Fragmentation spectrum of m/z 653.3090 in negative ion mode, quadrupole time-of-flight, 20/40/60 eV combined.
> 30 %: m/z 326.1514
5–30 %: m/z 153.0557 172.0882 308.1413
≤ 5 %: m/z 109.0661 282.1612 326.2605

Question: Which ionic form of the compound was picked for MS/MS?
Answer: [2M-H]-
Question: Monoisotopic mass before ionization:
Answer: 327.1583
Question: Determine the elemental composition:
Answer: C18H21N3O3
Question: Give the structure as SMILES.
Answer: O=C(CC1(C(=O)O)CCCC1)Nc1cccc(Cn2cccn2)c1
